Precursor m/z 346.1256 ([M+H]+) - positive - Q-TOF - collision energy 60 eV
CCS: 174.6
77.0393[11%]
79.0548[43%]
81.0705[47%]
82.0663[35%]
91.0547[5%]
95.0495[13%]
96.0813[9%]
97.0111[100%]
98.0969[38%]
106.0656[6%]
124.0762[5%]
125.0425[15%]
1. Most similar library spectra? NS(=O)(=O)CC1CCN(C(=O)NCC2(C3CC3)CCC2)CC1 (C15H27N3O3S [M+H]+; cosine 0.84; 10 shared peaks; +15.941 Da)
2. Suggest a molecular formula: C14H23N3O3S2
3. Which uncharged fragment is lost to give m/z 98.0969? C8H12N2O3S2
4. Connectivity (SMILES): CC(Cc1cccs1)NC(=O)N1CCC(CS(N)(=O)=O)CC1
